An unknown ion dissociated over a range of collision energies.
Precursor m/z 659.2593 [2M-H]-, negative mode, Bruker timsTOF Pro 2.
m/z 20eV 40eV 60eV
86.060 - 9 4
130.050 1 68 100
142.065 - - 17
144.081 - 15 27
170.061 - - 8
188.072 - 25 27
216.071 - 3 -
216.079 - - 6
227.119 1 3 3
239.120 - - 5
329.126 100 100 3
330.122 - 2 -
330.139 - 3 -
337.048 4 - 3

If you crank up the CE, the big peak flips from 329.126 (C16H17N4O4-) to 130.050 (C5H8NO3-).
Major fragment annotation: 329.126 C16H17N4O4-, 130.050 C5H8NO3-
Which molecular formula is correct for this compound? C16H18N4O4
Assigned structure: Cc1c(CC(=O)N2CCOCC2C(=O)O)nnn1-c1ccccc1
